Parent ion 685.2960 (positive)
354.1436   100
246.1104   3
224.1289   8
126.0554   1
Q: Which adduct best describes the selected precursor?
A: [2M+Na]+
Q: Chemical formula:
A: C17H21N3O4
Q: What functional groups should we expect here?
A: amide, morpholine, furan
Q: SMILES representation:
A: O=C(CCc1nc(-c2ccco2)no1)N1CCOC2CCCCC21
Q: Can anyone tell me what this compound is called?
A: 3-[3-(furan-2-yl)-1,2,4-oxadiazol-5-yl]-1-(octahydro-2H-1,4-benzoxazin-4-yl)propan-1-one
Q: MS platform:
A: Bruker timsTOF Pro 2
Q: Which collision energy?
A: 20/40/60 eV combined
Q: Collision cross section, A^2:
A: 239.4
